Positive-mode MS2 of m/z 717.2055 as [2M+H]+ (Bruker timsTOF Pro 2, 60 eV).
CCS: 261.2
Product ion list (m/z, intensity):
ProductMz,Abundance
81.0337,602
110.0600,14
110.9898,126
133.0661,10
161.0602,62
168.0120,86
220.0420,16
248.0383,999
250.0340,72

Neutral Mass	358.0987
Formula	C18H18N2O4S
Smiles	CN(Cc1ccco1)C(=O)c1ccc(C(=O)N(C)Cc2ccco2)s1
